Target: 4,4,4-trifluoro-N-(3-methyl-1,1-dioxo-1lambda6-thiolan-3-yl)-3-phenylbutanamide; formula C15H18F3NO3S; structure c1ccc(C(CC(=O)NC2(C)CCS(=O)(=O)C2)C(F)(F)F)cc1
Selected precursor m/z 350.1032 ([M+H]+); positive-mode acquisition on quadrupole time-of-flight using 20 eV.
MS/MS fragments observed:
109.0454 21
133.0319 99
150.0587 999
152.0542 57
173.0575 678
201.0529 276
218.0786 25
350.1039 234
